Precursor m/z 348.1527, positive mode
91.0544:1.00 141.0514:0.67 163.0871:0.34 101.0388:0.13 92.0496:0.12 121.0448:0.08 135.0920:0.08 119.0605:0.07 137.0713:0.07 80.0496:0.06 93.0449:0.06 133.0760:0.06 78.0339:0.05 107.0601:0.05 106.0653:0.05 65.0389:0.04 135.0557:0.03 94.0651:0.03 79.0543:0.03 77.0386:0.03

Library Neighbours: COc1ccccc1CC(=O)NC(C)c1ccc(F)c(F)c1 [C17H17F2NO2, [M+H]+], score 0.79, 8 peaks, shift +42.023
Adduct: [M+H]+
Neutral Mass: 347.1445
Formula: C18H19F2N3O2
Fragments: 163.0871 C9H11N2O+, 141.0514 C8H7F2+, 91.0544 C7H7+
Smiles: O=C(NCc1ccc(C(F)F)cc1)c1cc(N2CCOCC2)ccn1
Instrument: Bruker timsTOF Pro 2
Collision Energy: 60 eV
Ccs: 188.4
